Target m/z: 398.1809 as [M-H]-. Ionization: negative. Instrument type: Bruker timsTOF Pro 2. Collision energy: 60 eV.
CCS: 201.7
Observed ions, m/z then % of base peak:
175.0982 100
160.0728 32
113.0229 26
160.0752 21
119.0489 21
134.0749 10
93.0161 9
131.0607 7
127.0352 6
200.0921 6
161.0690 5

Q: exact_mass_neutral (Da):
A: 399.1871
Q: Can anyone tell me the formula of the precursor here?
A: C21H22F2N5O-
Q: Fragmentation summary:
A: 175.0982 C9H11N4-; 127.0352 C7H5F2-
Q: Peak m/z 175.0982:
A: C9H11N4-
Q: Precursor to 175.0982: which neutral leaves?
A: C12H11F2NO
Q: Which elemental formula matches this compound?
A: C21H23F2N5O
Q: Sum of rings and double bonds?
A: 12
Q: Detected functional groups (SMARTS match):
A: amide; benzene ring; pyrrolidine; pyrazole; aryl fluoride
Q: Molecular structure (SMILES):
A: Cc1nn(C)c(C)c1-c1cc(C(=O)N2CCCC2Cc2cc(F)ccc2F)[nH]n1
Q: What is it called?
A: 5-{2-[(2,5-difluorophenyl)methyl]pyrrolidine-1-carbonyl}-1',3',5'-trimethyl-1H,1'H-3,4'-bipyrazole
